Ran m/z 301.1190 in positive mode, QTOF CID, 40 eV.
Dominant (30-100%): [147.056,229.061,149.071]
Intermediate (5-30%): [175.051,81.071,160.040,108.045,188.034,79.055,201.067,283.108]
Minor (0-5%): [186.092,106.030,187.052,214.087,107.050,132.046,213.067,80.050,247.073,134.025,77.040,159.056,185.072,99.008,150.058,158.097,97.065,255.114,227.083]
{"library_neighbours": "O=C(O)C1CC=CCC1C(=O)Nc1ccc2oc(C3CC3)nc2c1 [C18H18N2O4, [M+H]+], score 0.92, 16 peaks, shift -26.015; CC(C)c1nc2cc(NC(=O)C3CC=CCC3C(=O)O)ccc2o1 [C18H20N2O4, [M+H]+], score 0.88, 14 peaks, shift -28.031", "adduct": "[M+H]+", "candidate_formulas": "C11H19F3N2O2S (-0.7 ppm), C16H16N2O4 (+2.4 ppm), C9H21FN4O2S2 (+9.1 ppm); 42 CHNOPSFCl formulas within 10 ppm", "formula": "C16H16N2O4", "fragments": "229.061 C12H9N2O3+; 175.051 C9H7N2O2+; 160.040 C9H6NO2+; 149.071 C8H9N2O+; 147.056 C8H7N2O+; 108.045 C6H6NO+; 81.071 C6H9+; 79.055 C6H7+", "smiles": "Cc1nc2cc(NC(=O)C3CC=CCC3C(=O)O)ccc2o1", "name": "6-[(2-methyl-1,3-benzoxazol-5-yl)carbamoyl]cyclohex-3-ene-1-carboxylic acid"}
